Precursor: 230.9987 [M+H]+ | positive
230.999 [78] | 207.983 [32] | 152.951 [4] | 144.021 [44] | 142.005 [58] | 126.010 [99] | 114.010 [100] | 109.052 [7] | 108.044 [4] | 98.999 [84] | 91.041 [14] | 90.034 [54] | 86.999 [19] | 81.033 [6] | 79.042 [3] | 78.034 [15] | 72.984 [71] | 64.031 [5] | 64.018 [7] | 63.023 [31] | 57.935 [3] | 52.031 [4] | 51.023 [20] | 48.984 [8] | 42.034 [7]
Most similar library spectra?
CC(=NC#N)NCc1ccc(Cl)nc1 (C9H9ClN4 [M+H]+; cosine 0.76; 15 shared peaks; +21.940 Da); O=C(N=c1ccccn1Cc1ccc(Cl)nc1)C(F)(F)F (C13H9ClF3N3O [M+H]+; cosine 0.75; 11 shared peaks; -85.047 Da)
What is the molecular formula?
C8H7ClN2O2S
Annotate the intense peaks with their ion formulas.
126.010 C6H5ClN+; 91.041 C6H5N+; 90.034 C6H4N+
Assign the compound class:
Thiadiazines / Benzothiadiazines
Functional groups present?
aniline nitrogen, sulfonamide, benzene ring, aryl chloride
Molecular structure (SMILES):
CC1=NS(=O)(=O)c2cc(Cl)ccc2N1
Molecule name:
diazoxide
Instrument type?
Orbitrap ID-X, MSn scans merged into one pseudo-MS2
Collision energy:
merged NCE 20/30/40/60
